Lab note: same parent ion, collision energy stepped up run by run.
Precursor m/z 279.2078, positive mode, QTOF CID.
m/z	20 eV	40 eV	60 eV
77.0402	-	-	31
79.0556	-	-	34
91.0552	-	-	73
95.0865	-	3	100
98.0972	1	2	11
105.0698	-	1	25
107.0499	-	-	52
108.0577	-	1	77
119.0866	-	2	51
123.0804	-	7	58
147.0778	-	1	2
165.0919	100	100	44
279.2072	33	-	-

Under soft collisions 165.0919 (C10H13O2+) leads; under hard collisions 95.0865 (C7H11+) leads.
- What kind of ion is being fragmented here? [M+H]+
- Assign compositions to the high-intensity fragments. 165.0919 C10H13O2+; 123.0804 C8H11O+; 119.0866 C9H11+; 108.0577 C7H8O+; 107.0499 C7H7O+; 105.0698 C8H9+; 98.0972 C6H12N+; 95.0865 C7H11+
- MolecularFormula: C16H26N2O2
- Top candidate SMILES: Cc1oc(C(C)(C)C)cc1C(=O)N1CCC(CN)CC1
- Name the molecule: 1-[1-(5-tert-butyl-2-methylfuran-3-carbonyl)piperidin-4-yl]methanamine
